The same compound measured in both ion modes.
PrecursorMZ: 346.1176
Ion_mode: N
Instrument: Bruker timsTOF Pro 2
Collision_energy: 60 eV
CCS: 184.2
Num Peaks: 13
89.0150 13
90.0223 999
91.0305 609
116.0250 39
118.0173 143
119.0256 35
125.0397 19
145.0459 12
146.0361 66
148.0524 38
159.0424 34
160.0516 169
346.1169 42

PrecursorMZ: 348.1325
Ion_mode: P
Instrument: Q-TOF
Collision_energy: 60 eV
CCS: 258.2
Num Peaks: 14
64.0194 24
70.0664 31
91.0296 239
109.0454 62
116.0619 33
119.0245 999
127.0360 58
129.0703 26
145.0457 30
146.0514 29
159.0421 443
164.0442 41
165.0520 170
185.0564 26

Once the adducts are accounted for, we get 347.1249 from 346.1176 as [M-H]-; 347.1252 from 348.1325 as [M+H]+.
formula: C18H16F3N3O
fragments: from the [M-H]- precursor, 160.0516 C8H6N3O-, 146.0361 C7H4N3O-, 118.0173 C6H2N2O-, 91.0305 C5H3N2-, 90.0223 C5H2N2-
smiles: N#Cc1cc(C(=O)N2CCCC(c3cccc(C(F)(F)F)c3)C2)c[nH]1
